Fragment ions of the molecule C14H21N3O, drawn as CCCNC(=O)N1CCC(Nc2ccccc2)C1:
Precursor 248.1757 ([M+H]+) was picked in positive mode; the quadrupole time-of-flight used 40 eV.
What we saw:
strong (>30%): 118.066 146.097
medium (5-30%): 77.039 91.055 93.058 104.050 106.065 117.057 130.065 131.073 144.081 161.071
